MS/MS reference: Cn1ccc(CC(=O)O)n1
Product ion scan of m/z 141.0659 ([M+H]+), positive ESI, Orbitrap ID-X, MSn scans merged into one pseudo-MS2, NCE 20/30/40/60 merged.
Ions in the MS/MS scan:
42.034; 0.073
50.015; 0.028
51.023; 0.035
52.031; 0.047
54.034; 0.071
55.042; 0.178
68.049; 0.041
95.060; 1.000 C5H7N2+
141.066; 0.053 C6H9N2O2+
